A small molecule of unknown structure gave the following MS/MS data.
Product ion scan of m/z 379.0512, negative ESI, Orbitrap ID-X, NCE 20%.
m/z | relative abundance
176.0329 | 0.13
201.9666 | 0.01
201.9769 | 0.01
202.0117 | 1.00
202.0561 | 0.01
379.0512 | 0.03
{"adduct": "[M-H]-", "neutral_mass": "380.0596", "fragments": "202.0117 C8H3F3NO2-, 176.0329 C7H5F3NO-", "formula": "C15H10F6N2O3", "rdbe": "9", "smiles": "O=C(Nc1cc(C(F)(F)F)ccc1O)Nc1cc(C(F)(F)F)ccc1O"}
